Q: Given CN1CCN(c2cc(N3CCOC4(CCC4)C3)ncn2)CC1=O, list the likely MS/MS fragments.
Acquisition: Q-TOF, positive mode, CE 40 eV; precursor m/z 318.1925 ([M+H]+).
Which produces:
136.088  102 = C7H10N3+
149.082  264 = C7H9N4+
163.098  408 = C8H11N4+
175.098  56 = C9H11N4+
177.077  99 = C8H9N4O+
177.114  90 = C9H13N4+
205.109  124 = C10H13N4O+
206.139  63 = C10H16N5+
219.124  570 = C11H15N4O+
233.140  589 = C12H17N4O+
234.136  867 = C11H16N5O+
245.140  68 = C13H17N4O+
246.137  71 = C12H16N5O+
247.156  920 = C13H19N4O+
261.134  51 = C13H17N4O2+
261.171  61 = C14H21N4O+
262.168  48 = C13H20N5O+
290.161  1000 = C14H20N5O2+
290.198  64 = C15H24N5O+
318.193  522 = C16H24N5O2+
Collision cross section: 182.3
